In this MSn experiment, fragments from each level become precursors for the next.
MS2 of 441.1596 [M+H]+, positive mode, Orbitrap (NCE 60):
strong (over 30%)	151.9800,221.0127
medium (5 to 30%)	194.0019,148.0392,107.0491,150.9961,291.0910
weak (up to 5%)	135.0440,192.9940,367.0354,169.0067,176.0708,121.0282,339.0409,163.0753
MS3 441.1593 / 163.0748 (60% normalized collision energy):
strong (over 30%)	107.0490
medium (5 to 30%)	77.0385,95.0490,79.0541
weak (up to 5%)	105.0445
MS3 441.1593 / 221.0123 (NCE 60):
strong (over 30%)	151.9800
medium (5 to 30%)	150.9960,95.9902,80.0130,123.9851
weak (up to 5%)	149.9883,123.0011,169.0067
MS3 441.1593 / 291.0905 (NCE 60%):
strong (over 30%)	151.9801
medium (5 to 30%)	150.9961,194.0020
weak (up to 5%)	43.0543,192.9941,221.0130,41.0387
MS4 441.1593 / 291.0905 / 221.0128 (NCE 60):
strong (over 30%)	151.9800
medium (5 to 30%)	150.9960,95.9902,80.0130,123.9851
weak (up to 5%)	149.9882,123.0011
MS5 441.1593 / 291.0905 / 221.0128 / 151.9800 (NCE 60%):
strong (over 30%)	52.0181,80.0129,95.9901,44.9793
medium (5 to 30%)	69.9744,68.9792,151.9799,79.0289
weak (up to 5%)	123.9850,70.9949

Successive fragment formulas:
C22H25N4O4S+, minus C12H14N4O2S gives C10H11O2+
C22H25N4O4S+, minus C14H20O2 gives C8H5N4O2S+
C22H25N4O4S+, minus C9H10O2 gives C13H15N4O2S+, minus C5H10 gives C8H5N4O2S+
Q: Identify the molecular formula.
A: C22H24N4O4S
Q: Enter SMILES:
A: CCOc1ccc(C(=O)Cn2nc3n(CCC(C)C)c(=O)c4sccc4n3c2=O)cc1
